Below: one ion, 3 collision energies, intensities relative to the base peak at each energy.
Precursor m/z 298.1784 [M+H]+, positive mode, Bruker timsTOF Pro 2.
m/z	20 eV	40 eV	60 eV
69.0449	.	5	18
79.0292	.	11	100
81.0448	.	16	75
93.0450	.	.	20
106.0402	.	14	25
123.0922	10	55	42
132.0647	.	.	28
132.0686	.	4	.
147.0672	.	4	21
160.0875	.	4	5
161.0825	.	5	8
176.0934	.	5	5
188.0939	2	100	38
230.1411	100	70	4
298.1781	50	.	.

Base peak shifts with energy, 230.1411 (C12H16N5+) first, then 79.0292 (C4H3N2+) at the top of the ramp.
Assigned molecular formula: C15H19N7
Suggested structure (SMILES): c1cn(-c2ccc(NCC(C)Cn3cccn3)nn2)nc1C
